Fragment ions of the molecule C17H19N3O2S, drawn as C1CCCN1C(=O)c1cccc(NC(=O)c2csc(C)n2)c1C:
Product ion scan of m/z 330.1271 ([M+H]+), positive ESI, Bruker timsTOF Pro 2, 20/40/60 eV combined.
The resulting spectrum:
**LARGE, over 30%** 126.0012 [C5H4NOS+]; 330.1278 [C17H20N3O2S+]
**MEDIUM, 5 to 30%** 98.0063 [C4H4NS+]; 259.0542 [C13H11N2O2S+]
**SMALL, up to 5%** 84.9746; 98.0602 [C5H8NO+]; 134.0604 [C8H8NO+]
Collision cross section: 183.3
